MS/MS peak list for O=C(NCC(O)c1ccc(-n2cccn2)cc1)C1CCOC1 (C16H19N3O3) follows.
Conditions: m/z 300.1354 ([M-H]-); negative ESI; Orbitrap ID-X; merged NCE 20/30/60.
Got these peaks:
       m/z   Relative        ion
  300.1345        100 C16H18N3O3-
  156.0657         94  C7H10NO3-
  126.0553         51   C6H8NO2-
   41.9980         12       CNO-
  108.0449         12    C6H6NO-
  282.1235         12 C16H16N3O2-
  270.1242         11 C15H16N3O2-
   96.0448         10    C5H6NO-
